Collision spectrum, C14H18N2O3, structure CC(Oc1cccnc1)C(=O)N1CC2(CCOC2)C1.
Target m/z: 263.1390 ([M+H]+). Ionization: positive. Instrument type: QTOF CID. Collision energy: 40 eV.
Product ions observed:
peak_mz Abundance assignment
68.0497 2.7 C4H6N+
79.0545 2.4 C6H7+
96.0451 100.0 C5H6NO+
97.0654 5.3 C6H9O+
110.0976 6.9 C7H12N+
122.0605 2.6 C7H8NO+
140.1077 33.9 C8H14NO+
150.0555 4.3 C8H8NO2+
Ion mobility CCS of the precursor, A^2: 166.6
